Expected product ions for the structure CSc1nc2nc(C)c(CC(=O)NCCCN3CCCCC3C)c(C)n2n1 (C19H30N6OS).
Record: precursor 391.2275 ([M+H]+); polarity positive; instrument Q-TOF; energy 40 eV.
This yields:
391.227, 0.11 [C19H31N6OS+]; 294.126, 0.10 [C12H18N6OS+]; 292.123, 1.00 [C13H18N5OS+]; 264.092, 0.37 [C11H14N5OS+]; 235.065, 0.49 [C10H11N4OS+]; 207.071, 0.47 [C9H11N4S+]; 164.107, 0.09 [C10H14NO+]; 138.128, 0.16 [C9H16N+]
Collision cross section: 194.6
